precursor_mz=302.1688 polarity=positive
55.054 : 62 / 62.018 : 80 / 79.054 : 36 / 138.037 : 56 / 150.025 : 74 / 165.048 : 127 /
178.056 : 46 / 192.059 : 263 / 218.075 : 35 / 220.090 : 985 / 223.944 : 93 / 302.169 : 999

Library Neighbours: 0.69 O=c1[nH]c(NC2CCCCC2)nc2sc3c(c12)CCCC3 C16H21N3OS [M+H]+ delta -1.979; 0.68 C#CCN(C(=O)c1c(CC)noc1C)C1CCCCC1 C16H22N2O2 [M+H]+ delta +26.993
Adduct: [M+H]+
Formula: C17H23N3S
Smiles: CN(c1ncnc2sc3c(c12)CCCC3)C1CCCCC1
Name: GNF-Pf-4654
Instrument: Orbitrap ID-X, MSn scans merged into one pseudo-MS2
Collision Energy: NCE 20/40/45/60 merged
